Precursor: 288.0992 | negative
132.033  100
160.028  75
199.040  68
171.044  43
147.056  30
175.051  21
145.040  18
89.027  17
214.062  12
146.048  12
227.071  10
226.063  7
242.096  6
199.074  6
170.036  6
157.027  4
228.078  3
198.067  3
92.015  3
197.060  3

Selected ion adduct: [M-H]-. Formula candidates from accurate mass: C14H15N3O4 (+0.8 ppm), C12H17F2N3OS (+1.5 ppm), C9H18F3N3O2S (-2.4 ppm), C13H18F2NO2P (+7.5 ppm); 31 CHNOPSFCl formulas within 10 ppm. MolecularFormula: C14H15N3O4. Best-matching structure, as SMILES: Cn1c(=O)[nH]c2ccc(C(=O)N3CCCC3C(=O)O)cc21. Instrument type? Bruker timsTOF Pro 2. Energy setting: 60 eV. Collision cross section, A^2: 167.7.
